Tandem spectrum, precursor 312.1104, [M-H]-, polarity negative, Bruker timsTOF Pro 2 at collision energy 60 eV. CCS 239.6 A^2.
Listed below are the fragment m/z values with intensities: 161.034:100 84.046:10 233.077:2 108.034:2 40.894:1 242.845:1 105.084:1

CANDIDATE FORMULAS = C15H15N5O3 (+0.6 ppm), C12H21F2NO4S (+5.6 ppm), C13H12FN9 (-7.3 ppm), C10H21F2N5S2 (-9.5 ppm); 36 CHNOPSFCl formulas within 10 ppm
FORMULA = C15H15N5O3
GROUPS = amide, benzene ring, pyrazole, pyrimidine
SMILES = Cn1nccc1NC(=O)CCn1c(=O)[nH]c(=O)c2ccccc21
